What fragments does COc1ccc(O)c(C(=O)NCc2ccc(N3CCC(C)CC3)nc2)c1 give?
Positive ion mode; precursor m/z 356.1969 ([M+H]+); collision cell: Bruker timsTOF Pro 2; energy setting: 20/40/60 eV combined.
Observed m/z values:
m/z;abundance
107.061;5
124.087;3
133.077;3
136.088;18
162.103;6
176.119;5
177.134;3
189.139;14
204.150;18
206.166;100
356.198;72
CCS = 197.2
